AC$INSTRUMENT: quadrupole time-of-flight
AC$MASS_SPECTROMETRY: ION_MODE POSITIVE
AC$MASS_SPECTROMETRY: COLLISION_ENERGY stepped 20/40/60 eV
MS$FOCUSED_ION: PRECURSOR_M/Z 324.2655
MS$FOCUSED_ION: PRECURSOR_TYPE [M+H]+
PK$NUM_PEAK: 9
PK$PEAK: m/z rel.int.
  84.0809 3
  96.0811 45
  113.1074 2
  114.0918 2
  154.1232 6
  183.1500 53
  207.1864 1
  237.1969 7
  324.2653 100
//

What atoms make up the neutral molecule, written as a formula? C18H33N3O2. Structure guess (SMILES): O=C(CN1CCCC(NC(=O)C(C)C)C1)N1CC(C)CC(C)C1.
